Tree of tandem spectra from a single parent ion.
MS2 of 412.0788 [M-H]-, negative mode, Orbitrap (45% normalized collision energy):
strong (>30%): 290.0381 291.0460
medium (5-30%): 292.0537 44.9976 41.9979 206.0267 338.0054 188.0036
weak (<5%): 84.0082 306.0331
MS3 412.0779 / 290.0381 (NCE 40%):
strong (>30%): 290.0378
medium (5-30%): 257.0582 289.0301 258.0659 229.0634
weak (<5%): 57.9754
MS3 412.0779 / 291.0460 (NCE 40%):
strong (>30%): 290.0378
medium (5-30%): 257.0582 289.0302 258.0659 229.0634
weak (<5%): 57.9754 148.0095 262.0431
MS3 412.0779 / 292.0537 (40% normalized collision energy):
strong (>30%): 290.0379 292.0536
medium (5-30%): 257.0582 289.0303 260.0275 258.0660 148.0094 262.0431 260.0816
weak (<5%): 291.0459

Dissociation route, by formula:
C20H18N3O3S2-, minus C4H10O2S gives C16H8N3OS-
C20H18N3O3S2-, minus C4H9O2S gives C16H9N3OS-
C20H18N3O3S2-, minus C4H8O2S gives C16H10N3OS-
- What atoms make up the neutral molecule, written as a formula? C20H19N3O3S2
- What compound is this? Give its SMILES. CC(C)(C)S(=O)(=O)c1cc2c(Nc3ccc4scnc4c3)ccnc2cc1O
